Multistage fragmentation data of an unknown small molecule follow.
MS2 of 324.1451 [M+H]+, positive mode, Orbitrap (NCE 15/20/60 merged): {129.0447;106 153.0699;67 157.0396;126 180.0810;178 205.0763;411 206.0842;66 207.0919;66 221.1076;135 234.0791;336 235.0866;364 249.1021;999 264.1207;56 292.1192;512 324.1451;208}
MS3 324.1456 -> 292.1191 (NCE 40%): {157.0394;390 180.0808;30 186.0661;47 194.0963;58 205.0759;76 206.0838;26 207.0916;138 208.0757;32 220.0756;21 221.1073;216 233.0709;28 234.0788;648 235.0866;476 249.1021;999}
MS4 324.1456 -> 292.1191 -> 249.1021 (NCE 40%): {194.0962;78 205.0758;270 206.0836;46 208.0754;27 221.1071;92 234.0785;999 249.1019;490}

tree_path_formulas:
C17H18N5O2+ -(CH4O)-> C16H14N5O+
- What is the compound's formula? C17H17N5O2
- Structure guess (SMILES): COC(C(=O)Nc1cccc(-c2nnnn2C)c1)c1ccccc1
- Exam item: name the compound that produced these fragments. 2-methoxy-N-[3-(1-methyl-1H-1,2,3,4-tetrazol-5-yl)phenyl]-2-phenylacetamide
